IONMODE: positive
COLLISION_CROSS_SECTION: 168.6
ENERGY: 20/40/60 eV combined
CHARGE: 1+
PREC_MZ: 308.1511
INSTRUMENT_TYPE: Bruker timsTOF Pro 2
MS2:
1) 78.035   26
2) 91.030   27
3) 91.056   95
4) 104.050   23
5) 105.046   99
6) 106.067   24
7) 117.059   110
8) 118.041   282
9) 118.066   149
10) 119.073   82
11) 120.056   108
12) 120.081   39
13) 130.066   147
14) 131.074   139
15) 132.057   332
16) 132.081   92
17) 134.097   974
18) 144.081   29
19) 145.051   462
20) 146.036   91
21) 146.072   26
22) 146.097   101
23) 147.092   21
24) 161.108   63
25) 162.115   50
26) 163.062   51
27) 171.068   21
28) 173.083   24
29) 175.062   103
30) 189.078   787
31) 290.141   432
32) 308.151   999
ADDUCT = [M+H]+
FORMULA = C17H17N5O
FRAGMENTS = 189.078 C9H9N4O+, 145.051 C7H5N4+, 134.097 C9H12N+
GROUPS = amide; aniline nitrogen; benzene ring; imidazole
SMILES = CN1CCN(C(=O)c2nccn3ccnc23)Cc2ccccc21
